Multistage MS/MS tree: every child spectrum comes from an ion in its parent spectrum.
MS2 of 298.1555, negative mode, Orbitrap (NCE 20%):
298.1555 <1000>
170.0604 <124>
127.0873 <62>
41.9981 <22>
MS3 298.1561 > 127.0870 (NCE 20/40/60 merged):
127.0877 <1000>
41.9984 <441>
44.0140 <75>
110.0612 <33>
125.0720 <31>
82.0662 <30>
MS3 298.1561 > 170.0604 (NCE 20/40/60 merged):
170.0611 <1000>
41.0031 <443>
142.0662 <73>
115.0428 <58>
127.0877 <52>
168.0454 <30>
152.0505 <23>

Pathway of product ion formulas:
C17H20N3O2- -(C11H9NO)-> C6H11N2O-
C17H20N3O2- -(C6H12N2O)-> C11H8NO-
What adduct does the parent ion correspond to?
[M-H]-
Which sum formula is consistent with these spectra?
C17H21N3O2
2D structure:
NC(=O)C1CCCCN1C(=O)CCc1ccc2[nH]ccc2c1
